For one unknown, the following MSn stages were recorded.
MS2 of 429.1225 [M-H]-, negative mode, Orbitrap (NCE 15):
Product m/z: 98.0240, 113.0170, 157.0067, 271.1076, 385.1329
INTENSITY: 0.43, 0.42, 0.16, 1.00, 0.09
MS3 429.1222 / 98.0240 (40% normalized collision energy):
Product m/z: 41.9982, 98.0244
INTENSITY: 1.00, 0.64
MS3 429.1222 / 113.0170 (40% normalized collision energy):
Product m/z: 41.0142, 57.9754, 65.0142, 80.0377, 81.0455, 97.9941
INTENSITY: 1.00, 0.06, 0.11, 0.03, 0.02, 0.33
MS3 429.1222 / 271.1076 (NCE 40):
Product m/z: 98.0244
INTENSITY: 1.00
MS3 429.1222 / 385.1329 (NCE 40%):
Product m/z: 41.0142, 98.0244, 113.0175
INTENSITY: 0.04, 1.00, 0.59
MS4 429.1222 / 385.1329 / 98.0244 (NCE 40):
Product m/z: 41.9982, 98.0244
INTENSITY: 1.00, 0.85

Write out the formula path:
C20H21N4O5S-, minus C16H17N3O3S gives C4H4NO2-
C20H21N4O5S-, minus C16H16N2O5 gives C4H5N2S-
C20H21N4O5S-, minus CO2 gives C19H21N4O3S-, minus C15H17N3OS gives C4H4NO2-
FORMULA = C20H22N4O5S
SMILES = c1(CCNC(=O)c2sc(NC(=O)CCC(=O)O)nc2C)c[nH]c2ccc(OC)cc12
NAME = EiM08-26631
